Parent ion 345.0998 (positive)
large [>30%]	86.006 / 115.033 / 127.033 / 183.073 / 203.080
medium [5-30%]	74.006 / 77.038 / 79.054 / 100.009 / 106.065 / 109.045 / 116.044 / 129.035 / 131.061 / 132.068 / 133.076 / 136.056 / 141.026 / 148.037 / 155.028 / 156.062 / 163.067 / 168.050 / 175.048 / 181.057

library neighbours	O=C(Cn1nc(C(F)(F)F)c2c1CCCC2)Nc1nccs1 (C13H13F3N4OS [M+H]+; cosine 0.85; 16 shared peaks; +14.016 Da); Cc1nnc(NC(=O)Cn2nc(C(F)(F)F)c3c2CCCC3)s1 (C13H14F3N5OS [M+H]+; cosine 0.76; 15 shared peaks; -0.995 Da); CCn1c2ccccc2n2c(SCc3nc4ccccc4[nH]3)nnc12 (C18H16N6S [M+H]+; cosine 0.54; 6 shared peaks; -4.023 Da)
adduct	[M+H]+
neutral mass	344.0919
formula	C14H15F3N4OS
rdbe	8
smiles	CN(C(=O)Cn1nc(C(F)(F)F)c2c1CCCC2)c1nccs1
instrument	Bruker timsTOF Pro 2
collision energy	60 eV
ccs	169.1
